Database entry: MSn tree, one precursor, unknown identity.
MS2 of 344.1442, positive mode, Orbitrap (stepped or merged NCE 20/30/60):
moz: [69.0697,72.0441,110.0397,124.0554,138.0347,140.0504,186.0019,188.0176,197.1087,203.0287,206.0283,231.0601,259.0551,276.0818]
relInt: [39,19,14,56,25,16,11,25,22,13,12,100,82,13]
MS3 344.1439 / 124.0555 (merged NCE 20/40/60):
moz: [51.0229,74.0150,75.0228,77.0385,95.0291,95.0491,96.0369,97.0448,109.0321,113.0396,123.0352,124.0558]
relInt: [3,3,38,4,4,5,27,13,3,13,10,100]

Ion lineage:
C15H23FN3O3S+, minus C8H16N2O3S gives C7H7FN+
ADDUCT: [M+H]+
FORMULA: C15H22FN3O3S
SMILES: CC1CC(NS(=O)(=O)c2cc(F)ccc2NCC(=O)N(C)C)C1
